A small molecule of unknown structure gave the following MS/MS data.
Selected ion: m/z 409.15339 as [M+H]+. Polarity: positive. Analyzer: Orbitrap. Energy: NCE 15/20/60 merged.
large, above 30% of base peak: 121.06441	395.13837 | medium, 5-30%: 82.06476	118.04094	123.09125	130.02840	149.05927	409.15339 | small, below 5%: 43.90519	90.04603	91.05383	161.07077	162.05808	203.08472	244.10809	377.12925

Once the [M+H]+ adduct is accounted for, M = 409.15339 - 1.0073 = 408.1461 Da.
There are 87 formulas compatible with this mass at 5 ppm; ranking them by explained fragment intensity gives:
C18H24N4O5S -1.5 ppm, 99%
C16H18F2N8O3 -2.2 ppm, 99%
C21H20F4N2O2 +0.1 ppm, 98%
Equally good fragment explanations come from C18H24N4O5S and C16H18F2N8O3. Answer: C18H24N4O5S, with -1.5 ppm error and RDBE 9.
Subformula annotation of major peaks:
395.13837 C17H23N4O5S+, loss of CH2
149.05927 C9H9O2+, loss of C9H16N4O3S
121.06441 C8H9O+, loss of C10H16N4O4S
82.06476 C5H8N+, loss of C13H17N3O5S
Possible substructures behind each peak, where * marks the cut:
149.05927 *Cc1ccc(C(=O)OC)cc1
121.06441 *Cc1ccc(C(*)=O)cc1
82.06476 *C1CCN(*)CC1
Everything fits COC(=O)c1ccc(Cn2nc(C3CCN(S(C)(=O)=O)CC3)n(C)c2=O)cc1, a C18H24N4O5S molecule.
